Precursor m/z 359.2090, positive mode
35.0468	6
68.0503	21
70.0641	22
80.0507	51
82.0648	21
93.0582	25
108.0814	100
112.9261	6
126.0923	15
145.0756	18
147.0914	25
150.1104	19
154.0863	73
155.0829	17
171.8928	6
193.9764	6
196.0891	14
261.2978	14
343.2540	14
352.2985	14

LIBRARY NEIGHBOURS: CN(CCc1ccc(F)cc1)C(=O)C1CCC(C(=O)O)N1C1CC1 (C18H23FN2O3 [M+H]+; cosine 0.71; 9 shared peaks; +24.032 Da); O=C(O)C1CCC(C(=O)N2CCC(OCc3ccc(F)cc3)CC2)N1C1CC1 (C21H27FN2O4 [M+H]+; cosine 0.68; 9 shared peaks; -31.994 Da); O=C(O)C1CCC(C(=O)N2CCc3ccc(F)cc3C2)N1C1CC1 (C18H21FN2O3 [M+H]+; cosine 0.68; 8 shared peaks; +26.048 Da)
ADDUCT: [M+H]+
FORMULA: C19H26N4O3
GROUPS: carboxylic acid, amide, tertiary amine, pyrrolidine, pyrimidine
SMILES: c1nc(C(C)C)nc2c1CN(C(=O)C1CCC(C(=O)O)N1C1CC1)CC2
INSTRUMENT: Bruker timsTOF Pro 2
COLLISION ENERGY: 60 eV
CCS: 279.3
